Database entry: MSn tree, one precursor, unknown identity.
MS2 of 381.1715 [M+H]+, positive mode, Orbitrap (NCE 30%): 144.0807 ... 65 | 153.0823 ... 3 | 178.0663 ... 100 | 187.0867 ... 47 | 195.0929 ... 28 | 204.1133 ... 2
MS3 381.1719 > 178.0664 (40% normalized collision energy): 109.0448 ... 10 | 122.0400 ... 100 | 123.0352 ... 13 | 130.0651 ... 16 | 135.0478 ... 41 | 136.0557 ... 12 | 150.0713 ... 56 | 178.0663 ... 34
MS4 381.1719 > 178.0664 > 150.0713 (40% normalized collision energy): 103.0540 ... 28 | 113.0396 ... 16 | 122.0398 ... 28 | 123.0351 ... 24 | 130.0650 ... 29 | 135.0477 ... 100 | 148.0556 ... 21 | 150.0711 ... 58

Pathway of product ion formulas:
C21H22FN4O2+ -(C11H13N3O)-> C10H9FNO+ -(CO)-> C9H9FN+
1. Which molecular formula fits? C21H21FN4O2
2. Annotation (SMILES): c12ccccc1c(CCNC(=O)NC1CC(=O)N(c3ccc(F)cc3)C1)c[nH]2
